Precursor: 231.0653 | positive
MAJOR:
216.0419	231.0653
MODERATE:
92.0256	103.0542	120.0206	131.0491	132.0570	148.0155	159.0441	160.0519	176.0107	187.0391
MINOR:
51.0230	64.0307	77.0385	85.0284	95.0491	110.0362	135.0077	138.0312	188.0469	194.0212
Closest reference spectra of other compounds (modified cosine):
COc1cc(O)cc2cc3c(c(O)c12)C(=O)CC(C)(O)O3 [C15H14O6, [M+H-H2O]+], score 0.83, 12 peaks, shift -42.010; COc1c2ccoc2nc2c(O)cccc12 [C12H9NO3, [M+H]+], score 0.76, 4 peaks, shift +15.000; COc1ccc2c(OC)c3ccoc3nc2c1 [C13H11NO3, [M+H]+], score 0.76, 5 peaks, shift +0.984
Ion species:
[M+H]+
What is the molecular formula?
C13H10O4
So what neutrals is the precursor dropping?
CH3 (a methyl radical) to 216.0419
What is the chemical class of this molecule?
1-benzopyrans
Biosynthetic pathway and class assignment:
Polyketides / Chromanes
Structure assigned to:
Visnagin
Suggested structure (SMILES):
c1(OC)c2ccoc2cc2oc(C)cc(=O)c12
Known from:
Ammi visnaga, Pimpinella wallichiana, Pimpinella monoica
MS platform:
Orbitrap ID-X, MSn scans merged into one pseudo-MS2
Collision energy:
stepped or merged NCE 20/40/45/60
